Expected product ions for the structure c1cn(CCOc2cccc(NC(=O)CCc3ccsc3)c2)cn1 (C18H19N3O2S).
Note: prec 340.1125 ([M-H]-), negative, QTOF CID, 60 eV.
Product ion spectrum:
```
Peak: 210.054, Intensity: 20
Peak: 134.025, Intensity: 999
Peak: 108.047, Intensity: 136
Peak: 107.038, Intensity: 392
Peak: 96.004, Intensity: 71
Peak: 91.018, Intensity: 24
Peak: 67.031, Intensity: 30
```
